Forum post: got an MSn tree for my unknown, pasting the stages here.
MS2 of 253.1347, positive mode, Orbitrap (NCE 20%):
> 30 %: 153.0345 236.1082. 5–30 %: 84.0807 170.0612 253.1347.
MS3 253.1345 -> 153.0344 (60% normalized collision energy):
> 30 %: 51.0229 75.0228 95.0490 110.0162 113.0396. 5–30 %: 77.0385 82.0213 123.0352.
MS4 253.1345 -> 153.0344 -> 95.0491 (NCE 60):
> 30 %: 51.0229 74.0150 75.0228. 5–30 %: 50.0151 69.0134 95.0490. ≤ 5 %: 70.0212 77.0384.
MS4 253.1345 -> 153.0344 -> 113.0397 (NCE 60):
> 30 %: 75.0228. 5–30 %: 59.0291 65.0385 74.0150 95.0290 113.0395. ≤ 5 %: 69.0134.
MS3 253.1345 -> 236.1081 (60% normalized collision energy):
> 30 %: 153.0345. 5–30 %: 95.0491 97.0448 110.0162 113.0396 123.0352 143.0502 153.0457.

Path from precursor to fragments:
C13H18FN2O2+ -(C5H12N2)-> C8H6FO2+ -(C2O)-> C6H6FO+
C13H18FN2O2+ -(H3N)-> C13H15FNO2+
Q: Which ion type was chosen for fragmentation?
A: [M+H]+
Q: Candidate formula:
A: C13H17FN2O2
Q: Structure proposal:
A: COc1ccc(C(=O)NCC2(CN)CC2)cc1F
